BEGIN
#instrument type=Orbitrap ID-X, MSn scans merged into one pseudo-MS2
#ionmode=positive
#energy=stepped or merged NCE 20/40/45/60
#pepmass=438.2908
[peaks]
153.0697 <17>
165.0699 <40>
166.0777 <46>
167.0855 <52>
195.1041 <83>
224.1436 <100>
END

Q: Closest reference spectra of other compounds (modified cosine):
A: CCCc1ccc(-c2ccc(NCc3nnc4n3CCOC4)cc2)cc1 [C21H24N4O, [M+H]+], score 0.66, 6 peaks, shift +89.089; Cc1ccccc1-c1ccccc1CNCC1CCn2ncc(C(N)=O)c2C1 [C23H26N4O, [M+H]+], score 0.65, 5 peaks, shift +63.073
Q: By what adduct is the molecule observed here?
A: [M+H-H2O]+
Q: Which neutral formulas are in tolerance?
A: C24H42ClF4N (-0.2 ppm), C30H37N3O (+0.9 ppm), C29H42ClNO (-3.1 ppm), C24H39F2N3O3 (-4.1 ppm), C15H35F6N9 (+4.7 ppm); 31 CHNOPSFCl formulas within 5 ppm
Q: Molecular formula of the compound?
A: C30H37N3O
Q: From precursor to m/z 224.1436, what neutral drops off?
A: C14H18N2
Q: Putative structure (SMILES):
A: CCCc1ccc(-c2ccc(N(CC(N)C(C)CC)C(=O)C3CC3c3ccccn3)cc2)cc1
Q: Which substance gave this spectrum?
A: (1R,2R)-2-PCCA
